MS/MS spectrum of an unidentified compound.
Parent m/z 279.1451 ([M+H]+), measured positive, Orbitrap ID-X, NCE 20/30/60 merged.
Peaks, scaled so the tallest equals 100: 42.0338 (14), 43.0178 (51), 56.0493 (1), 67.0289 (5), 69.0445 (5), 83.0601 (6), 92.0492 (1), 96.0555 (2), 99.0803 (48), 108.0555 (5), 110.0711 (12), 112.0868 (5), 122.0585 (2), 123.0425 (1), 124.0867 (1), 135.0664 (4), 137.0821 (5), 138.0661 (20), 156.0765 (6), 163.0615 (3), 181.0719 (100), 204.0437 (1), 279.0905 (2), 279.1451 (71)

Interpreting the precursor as [M+H]+ gives M = 279.1451 - 1.0073, i.e. 278.1378 Da.
Candidates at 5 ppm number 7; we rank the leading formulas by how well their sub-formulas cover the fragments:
C13H18N4O3 -0.2 ppm, 100%
C8H19ClN8O +2.8 ppm, 86%
C13H26O2S2 +1.4 ppm, 68%
Preferred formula C13H18N4O3 -- -0.2 ppm, RDBE 7, strongest fragment support.
Observed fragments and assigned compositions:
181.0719 C7H9N4O2+, loss of C6H10O
163.0615 C7H7N4O+, loss of C6H12O2
137.0821 C6H9N4+, loss of C7H10O3
135.0664 C6H7N4+, loss of C7H12O3
99.0803 C6H11O+, loss of C7H8N4O2
43.0178 C2H3O+, loss of C11H16N4O2
Substructures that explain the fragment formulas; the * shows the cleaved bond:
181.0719 *n1c(=O)c2c(ncn2C)n(C)c1=O
99.0803 *CCCCC(C)=O
Hit: pentoxifylline, C13H18N4O3, CC(=O)CCCCn1c(=O)c2c(ncn2C)n(C)c1=O
